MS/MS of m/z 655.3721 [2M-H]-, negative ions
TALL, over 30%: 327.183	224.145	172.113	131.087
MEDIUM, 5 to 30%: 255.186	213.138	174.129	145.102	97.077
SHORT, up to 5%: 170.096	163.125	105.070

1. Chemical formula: C18H24N4O2
2. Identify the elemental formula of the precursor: C36H47N8O4-
3. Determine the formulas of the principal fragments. 327.183 C18H23N4O2-, 174.129 C12H16N-, 172.113 C12H14N-, 145.102 C11H13-, 131.087 C10H11-
4. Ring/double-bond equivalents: 9
5. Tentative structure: Cc1ccccc1C1CC(C)N(CCc2cn(CC(=O)O)nn2)C1
6. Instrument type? Bruker timsTOF Pro 2
7. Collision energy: 60 eV
8. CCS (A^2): 254.9
